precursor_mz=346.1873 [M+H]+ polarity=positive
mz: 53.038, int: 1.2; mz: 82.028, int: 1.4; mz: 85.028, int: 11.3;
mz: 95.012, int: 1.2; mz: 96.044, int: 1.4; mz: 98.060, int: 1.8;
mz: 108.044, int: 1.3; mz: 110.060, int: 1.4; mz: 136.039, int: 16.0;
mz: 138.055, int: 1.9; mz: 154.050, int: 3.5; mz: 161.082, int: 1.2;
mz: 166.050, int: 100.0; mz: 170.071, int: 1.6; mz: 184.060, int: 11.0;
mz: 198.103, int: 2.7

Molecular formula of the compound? C17H23N5O3. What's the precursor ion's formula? C17H24N5O3+. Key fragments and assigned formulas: 166.050 C8H8NO3+; 154.050 C7H8NO3+; 136.039 C7H6NO2+. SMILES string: CCc1nc(C2CCN(C(=O)c3ccc(OC)nc3OC)CC2)n[nH]1. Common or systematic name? 3-[4-(5-ETHYL-4H-1,2,4-TRIAZOL-3-YL)PIPERIDINE-1-CARBONYL]-2,6-DIMETHOXYPYRIDINE. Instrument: Orbitrap ID-X. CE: NCE 60.
